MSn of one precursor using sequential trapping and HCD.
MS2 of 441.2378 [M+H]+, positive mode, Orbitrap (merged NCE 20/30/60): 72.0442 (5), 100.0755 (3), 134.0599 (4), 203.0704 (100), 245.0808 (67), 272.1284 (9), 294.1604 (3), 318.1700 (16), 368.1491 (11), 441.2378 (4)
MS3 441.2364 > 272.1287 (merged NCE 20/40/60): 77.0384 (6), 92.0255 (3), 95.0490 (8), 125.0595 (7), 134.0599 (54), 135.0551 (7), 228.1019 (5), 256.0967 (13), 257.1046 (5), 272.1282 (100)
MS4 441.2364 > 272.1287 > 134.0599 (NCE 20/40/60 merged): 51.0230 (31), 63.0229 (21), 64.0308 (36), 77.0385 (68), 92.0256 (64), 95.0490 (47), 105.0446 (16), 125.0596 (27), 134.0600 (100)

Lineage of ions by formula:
C25H33N2O5+ -(C9H15NO2)-> C16H18NO3+ -(C8H10O2)-> C8H8NO+
Formula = C25H32N2O5
Smiles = CCN(CC)C(=O)C1CCC(=O)N(c2ccc(OC)cc2)C1c1ccc(OC)c(OC)c1
